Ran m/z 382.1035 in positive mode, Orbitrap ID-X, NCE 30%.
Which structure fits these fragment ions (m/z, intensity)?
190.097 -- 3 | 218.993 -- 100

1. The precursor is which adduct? [M+H]+
2. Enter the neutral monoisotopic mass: 381.0970
3. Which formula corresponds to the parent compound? C20H19N3OS2
4. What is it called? 4,5-dihydrothieno[2,3-e][1]benzothiophen-2-yl[4-(2-pyridyl)piperazino]methanone
5. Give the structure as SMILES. O=C(c1cc2c(s1)-c1ccsc1CC2)N1CCN(c2ccccn2)CC1
